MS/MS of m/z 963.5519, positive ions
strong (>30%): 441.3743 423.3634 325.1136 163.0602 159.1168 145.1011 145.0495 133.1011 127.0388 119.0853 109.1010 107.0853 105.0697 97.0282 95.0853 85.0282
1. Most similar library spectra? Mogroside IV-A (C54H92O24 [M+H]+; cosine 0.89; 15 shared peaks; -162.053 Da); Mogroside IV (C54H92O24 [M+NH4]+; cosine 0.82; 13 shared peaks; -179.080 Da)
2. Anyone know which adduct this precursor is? [M+H]+
3. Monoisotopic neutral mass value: 962.5450
4. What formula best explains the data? C48H82O19
5. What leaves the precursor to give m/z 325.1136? C36H62O9
6. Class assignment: Steroidal glycosides
7. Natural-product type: Terpenoids; Triterpenoids
8. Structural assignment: CC(CCC(OC1OC(COC2OC(CO)C(O)C(O)C2O)C(O)C(O)C1O)C(C)(C)O)C1CCC2(C)C3CC=C4C(CCC(OC5OC(CO)C(O)C(O)C5O)C4(C)C)C3(C)C(O)CC12C
9. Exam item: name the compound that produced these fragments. Mogroside III
10. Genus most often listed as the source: Siraitia
11. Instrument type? Orbitrap ID-X
12. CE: stepped or merged NCE 15/20/60
